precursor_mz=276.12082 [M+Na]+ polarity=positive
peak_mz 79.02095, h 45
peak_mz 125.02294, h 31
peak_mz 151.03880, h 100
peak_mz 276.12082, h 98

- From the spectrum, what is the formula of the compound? C13H19NO4
- Formula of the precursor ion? C13H19NNaO4+
- What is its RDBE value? 5
- Name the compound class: Pyranones and derivatives
- Compound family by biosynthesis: Polyketides / Cyclic polyketides
- Can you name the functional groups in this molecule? amide; methoxy
- Which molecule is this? Campyrone A
- Tentative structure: CCC(C)C(NC(C)=O)c1cc(OC)cc(=O)o1
- Instrument: Orbitrap ID-X
- Energy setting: NCE 30%
